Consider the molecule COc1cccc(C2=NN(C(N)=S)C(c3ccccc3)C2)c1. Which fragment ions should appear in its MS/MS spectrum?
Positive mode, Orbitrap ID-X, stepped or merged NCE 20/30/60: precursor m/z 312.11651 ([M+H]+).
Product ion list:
INTENSE [over 30%]: m/z 148.02159 [C8H6NS+],295.08990 [C17H15N2OS+]
MODERATE [5 to 30%]: m/z 121.01104,163.03226 [C8H7N2S+],191.02726 [C9H7N2OS+],205.04271 [C10H9N2OS+],236.10689 [C16H14NO+],312.11646 [C17H18N3OS+]
